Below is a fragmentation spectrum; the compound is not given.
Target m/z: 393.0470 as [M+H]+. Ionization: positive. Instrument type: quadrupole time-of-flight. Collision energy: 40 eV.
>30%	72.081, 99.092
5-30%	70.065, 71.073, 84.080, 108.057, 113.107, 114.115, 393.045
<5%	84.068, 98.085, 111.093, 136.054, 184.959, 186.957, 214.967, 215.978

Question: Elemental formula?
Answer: C14H21BrN2O4S
Question: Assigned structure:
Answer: O(C)c1cc(Br)c(OC)cc1S(=O)(=O)N1CCN(CC)CC1
